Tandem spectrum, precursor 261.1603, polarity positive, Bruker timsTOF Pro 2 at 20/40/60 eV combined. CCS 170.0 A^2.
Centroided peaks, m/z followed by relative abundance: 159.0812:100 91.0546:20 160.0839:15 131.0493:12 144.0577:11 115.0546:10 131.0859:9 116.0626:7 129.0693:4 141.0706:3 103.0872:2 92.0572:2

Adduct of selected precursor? [M+H]+. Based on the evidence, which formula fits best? C15H20N2O2. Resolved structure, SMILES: Cc1c(C(C)NC(=O)CN(C)C)oc2ccccc12.
